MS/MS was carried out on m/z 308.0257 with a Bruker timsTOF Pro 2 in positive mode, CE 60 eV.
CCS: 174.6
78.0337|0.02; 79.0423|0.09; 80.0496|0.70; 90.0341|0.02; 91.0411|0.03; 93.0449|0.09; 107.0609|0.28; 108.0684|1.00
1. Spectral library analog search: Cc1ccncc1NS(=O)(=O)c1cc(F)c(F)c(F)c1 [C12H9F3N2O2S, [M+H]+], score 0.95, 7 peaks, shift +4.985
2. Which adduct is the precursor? [M+H]+
3. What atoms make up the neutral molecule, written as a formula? C13H10ClN3O2S
4. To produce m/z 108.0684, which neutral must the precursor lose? C7H3ClNO2S
5. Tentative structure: Cc1cnccc1NS(=O)(=O)c1ccc(C#N)c(Cl)c1
6. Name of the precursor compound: 3-chloro-4-cyano-N-(3-methylpyridin-4-yl)benzene-1-sulfonamide
